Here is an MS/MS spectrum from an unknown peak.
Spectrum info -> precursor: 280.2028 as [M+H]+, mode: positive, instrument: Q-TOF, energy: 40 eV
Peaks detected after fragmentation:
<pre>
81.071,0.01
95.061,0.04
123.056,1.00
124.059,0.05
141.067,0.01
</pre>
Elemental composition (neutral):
C15H25N3O2
Structure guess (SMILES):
CCc1nc(C(=O)NCC2CCOC2C(C)(C)C)c[nH]1
